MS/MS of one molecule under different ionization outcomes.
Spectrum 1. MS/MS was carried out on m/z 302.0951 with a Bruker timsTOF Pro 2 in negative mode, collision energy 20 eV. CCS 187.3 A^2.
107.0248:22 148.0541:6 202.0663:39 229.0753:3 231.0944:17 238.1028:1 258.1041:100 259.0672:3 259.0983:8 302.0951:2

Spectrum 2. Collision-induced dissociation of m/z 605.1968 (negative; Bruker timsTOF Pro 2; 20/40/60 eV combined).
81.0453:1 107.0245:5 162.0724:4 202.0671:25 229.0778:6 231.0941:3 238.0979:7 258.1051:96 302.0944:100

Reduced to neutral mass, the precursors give 303.1024 from 302.0951 as [M-H]-, 303.1020 from 605.1968 as [2M-H]-.
{"formula": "C15H14FN3O3", "fragments": "from the [M-H]- precursor, 259.0983 C13H13N3O3-, 107.0248 C5H3N2O-", "smiles": "Cn1cc(C(=O)N2CCc3cc(F)c(C(=O)O)cc3C2)cn1"}
